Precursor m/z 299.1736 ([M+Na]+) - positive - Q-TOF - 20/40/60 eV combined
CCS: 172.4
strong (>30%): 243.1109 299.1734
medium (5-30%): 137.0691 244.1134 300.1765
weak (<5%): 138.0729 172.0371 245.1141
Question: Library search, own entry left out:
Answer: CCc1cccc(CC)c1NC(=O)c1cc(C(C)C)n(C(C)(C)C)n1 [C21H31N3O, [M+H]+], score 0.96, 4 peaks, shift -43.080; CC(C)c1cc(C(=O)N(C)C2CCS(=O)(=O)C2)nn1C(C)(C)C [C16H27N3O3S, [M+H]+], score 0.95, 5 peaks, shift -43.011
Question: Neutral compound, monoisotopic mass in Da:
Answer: 276.1838
Question: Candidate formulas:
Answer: C13H25FN2O3 (-2.0 ppm), C16H24N2O2 (+2.2 ppm), C14H29O3P (-3.8 ppm), C15H29ClO2 (-4.4 ppm), C11H25ClN6 (+5.3 ppm); 7 CHNOPSFCl formulas within 10 ppm
Question: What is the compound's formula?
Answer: C16H24N2O2
Question: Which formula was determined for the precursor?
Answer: C16H24N2NaO2+
Question: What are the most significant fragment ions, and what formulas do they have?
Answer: 243.1109 C12H16N2NaO2+, 137.0691 C5H10N2NaO+
Question: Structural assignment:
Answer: C=CCN(C)C(=O)NCc1ccccc1OC(C)(C)C
